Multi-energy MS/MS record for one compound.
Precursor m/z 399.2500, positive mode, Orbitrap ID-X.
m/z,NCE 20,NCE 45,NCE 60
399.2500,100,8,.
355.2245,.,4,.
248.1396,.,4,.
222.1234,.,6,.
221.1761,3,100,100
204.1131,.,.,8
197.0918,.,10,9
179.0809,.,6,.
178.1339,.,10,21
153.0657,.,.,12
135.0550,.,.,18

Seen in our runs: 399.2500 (C21H31N6O2+) tops the low-energy scan, 221.1761 (C12H21N4+) tops the high-energy scan.
1. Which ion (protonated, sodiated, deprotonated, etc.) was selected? [M+H]+
2. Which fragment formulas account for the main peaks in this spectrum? 221.1761 C12H21N4+; 178.1339 C10H16N3+; 153.0657 C7H9N2O2+; 135.0550 C7H7N2O+
3. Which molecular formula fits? C21H30N6O2
4. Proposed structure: Cc1cc(N2CCN(C(=O)c3n[nH]c4c3CC(C)OC4C)CC2)nc(C(C)C)n1
